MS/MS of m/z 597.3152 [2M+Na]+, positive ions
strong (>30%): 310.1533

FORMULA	C16H21N3O2
FRAGMENTS	310.1533 C16H21N3NaO2+
INSTRUMENT	Bruker timsTOF Pro 2
COLLISION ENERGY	40 eV
CCS	243.0
